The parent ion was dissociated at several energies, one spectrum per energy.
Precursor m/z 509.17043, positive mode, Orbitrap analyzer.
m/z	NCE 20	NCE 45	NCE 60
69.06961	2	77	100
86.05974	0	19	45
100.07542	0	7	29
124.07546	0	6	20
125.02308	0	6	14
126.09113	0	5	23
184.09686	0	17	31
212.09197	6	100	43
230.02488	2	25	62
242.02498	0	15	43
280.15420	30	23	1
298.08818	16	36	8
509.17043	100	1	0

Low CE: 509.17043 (C25H28F3N2O4S+) most intense. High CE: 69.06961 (C5H9+) most intense.
{"adduct": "[M+H]+", "formula": "C25H27F3N2O4S", "smiles": "O=c1cc(CN2CCOCC2)occ1OCCCCCSc1ccnc2cc(C(F)(F)F)ccc12"}
